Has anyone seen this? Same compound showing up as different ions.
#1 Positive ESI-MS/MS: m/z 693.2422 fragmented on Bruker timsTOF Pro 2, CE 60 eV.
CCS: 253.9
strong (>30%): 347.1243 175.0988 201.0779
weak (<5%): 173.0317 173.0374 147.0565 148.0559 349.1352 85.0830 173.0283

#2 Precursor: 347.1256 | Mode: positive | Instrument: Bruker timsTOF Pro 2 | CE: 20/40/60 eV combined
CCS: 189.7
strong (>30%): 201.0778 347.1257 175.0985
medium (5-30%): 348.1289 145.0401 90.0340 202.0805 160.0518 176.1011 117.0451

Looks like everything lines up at 346.1175 from 693.2422 as [2M+H]+; 346.1183 from 347.1256 as [M+H]+ neutral.
1. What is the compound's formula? C18H14N6O2
2. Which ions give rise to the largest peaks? from the [2M+H]+ precursor, 347.1243 C18H15N6O2+, 201.0779 C10H9N4O+, 175.0988 C9H11N4+, 147.0565 C8H7N2O+
3. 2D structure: Cn1cnnc1-c1cccc(NC(=O)c2n[nH]c(=O)c3ccccc23)c1
